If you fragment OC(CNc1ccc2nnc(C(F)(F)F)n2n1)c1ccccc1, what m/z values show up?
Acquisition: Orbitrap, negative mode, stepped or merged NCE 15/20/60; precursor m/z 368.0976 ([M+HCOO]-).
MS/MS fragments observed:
87.9998 | 0.055
89.0139 | 0.022
108.0060 | 0.031
132.0059 | 0.020
159.0167 | 0.157
160.0119 | 0.031
162.0274 | 0.054
174.0148 | 0.022
187.0227 | 0.670 "C6H2F3N4-"
189.0383 | 0.037 "C6H4F3N4-"
202.0335 | 0.030 "C6H3F3N5-"
322.0920 | 1.000
